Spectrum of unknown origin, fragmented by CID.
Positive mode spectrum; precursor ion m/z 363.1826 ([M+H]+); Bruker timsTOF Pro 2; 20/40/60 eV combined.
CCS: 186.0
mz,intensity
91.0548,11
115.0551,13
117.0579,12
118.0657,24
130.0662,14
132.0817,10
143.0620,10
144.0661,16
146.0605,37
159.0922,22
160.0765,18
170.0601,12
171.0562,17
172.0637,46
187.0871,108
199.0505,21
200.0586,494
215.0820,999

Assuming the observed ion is [M+H]+, M is 363.1826 - 1.0073 = 362.1753 Da.
63 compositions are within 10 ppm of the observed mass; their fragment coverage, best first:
C19H27N2O3P -1.7 ppm, 99%
C18H23FN4O3 -0.3 ppm, 98%
C21H22N4O2 +2.9 ppm, 96%
C18H26N4O2S -6.4 ppm, 96%
Result: C21H22N4O2 (+2.9 ppm, RDBE 13). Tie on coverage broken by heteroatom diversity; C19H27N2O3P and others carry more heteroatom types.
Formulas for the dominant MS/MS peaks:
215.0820 C12H11N2O2+, loss of C9H12N2
200.0586 C11H8N2O2+, loss of C10H15N2
187.0871 C11H11N2O+, loss of C10H12N2O
172.0637 C10H8N2O+, loss of C11H15N2O
146.0605 C9H8NO+, loss of C12H15N3O
Each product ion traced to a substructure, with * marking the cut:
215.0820 *C(=O)c1cn(C)nc1-c1ccccc1OC
187.0871 *c1cn(C)nc1-c1ccccc1OC
The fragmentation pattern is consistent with COc1ccccc1-c1nn(C)cc1C(=O)N1CCN(C)c2ccccc21, formula C21H22N4O2.
